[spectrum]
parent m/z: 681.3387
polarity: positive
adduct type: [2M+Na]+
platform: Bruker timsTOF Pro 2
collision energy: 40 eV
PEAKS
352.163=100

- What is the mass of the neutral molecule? 329.1739
- Identify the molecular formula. C18H23N3O3
- Note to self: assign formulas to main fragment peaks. 352.163 C18H23N3NaO3+
